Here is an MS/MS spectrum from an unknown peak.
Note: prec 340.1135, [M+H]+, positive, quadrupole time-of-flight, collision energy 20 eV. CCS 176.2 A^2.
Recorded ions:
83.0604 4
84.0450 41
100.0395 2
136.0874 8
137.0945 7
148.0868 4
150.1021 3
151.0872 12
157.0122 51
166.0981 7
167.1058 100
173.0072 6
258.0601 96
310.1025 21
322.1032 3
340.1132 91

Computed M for [M+H]+: 340.1135 - 1.0073 = 339.1062
Mass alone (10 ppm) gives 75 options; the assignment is C15H18FN3O3S, error +2.8 ppm, RDBE 8.
My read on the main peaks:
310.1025 C14H17FN3O2S+, loss of formaldehyde (CH2O)
258.0601 C11H13FNO3S+, loss of C4H6N2
173.0072 C7H6FO2S+, loss of C8H13N3O
157.0122 C7H6FOS+, loss of C8H13N3O2
148.0868 C8H10N3+, loss of C7H9FO3S
136.0874 C7H10N3+, loss of C8H9FO3S
84.0450 C4H6NO+, loss of C11H13FN2O2S
Best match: Cc1ccc(S(=O)(=O)NC2CCOC2c2cnn(C)c2)c(F)c1 [C15H18FN3O3S]
